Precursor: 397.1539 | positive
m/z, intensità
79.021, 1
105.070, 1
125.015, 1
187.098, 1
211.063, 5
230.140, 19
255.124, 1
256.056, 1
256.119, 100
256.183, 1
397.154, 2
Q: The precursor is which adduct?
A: [M+H]+
Q: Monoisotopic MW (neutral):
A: 396.1465
Q: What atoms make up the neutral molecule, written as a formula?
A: C20H21ClN6O
Q: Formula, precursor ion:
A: C20H22ClN6O+
Q: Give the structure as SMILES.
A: O=C(NCCn1nc(-c2cnccn2)cc1C1CC1)NCc1ccc(Cl)cc1
Q: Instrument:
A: Orbitrap ID-X
Q: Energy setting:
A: NCE 20%
